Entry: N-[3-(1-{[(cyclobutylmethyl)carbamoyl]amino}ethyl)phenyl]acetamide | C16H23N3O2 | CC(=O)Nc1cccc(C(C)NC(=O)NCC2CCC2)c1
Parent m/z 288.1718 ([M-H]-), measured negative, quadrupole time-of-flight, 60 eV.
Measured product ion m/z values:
weak, up to 5%	161.0845 134.0587 133.0559
medium, 5 to 30%	161.0720
strong, over 30%	160.0763 135.0924 119.0613 118.0664 92.0512
